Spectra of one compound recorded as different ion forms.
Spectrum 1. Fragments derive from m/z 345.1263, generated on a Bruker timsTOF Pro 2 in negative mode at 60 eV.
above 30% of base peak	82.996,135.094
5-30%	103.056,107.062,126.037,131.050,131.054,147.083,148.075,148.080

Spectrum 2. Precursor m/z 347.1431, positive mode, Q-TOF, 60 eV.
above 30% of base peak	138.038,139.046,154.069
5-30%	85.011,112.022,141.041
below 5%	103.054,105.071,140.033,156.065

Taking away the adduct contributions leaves 346.1336 from 345.1263 as [M-H]-, 346.1358 from 347.1431 as [M+H]+.
Question: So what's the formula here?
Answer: C18H22N2O3S
Question: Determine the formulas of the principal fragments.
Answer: from the [M+H]+ precursor, 154.069 C8H12NS+; 139.046 C7H9NS+; 138.038 C7H8NS+; 112.022 C5H6NS+
Question: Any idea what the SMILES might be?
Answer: c1cc(C(=O)O)ccc1CCC(=O)NC(C)c1csc(C(C)C)n1
